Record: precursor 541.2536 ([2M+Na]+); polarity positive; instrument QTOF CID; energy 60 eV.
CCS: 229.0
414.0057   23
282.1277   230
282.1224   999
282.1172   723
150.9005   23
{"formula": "C14H17N3O2"}
